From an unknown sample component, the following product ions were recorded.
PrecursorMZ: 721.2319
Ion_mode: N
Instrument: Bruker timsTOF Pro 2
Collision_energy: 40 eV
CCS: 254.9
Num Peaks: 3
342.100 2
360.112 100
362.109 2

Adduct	[2M-H]-
Formula	C18H20ClN3O3
Name	3-{1-[5-(4-chlorophenyl)-1H-pyrazole-3-carbonyl]piperidin-3-yl}propanoic acid
Smiles	O=C(O)CCC1CCCN(C(=O)c2cc(-c3ccc(Cl)cc3)[nH]n2)C1
